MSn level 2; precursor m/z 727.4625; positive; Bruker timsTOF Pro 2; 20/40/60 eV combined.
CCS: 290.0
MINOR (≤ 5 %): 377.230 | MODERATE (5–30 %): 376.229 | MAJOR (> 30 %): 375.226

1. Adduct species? [2M+Na]+
2. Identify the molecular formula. C19H32N2O4
